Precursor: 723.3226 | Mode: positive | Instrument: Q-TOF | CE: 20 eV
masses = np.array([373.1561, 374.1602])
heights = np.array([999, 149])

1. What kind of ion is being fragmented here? [2M+Na]+
2. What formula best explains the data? C18H26N2O3S
